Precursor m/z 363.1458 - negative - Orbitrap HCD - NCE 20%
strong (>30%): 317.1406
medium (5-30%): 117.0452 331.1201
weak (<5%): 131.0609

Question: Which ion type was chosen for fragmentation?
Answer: [M+HCOO]-
Question: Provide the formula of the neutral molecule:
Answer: C19H18N4O
Question: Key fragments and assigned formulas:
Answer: 317.1406 C19H17N4O-, 131.0609 C8H7N2-
